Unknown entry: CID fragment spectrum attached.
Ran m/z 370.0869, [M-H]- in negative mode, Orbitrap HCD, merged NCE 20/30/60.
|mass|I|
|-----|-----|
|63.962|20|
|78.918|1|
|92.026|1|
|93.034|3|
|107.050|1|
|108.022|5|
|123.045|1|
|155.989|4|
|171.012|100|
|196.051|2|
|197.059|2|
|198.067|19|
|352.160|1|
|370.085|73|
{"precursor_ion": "C18H16N3O4S-", "fragments": "198.067 C11H8N3O-; 171.012 C7H7O3S-; 63.962 O2S-", "formula": "C18H17N3O4S", "class": "Benzene and substituted derivatives / Benzenesulfonamides", "smiles": "COc1ccc(S(=O)(=O)Nc2cccnc2Nc2ccc(O)cc2)cc1"}
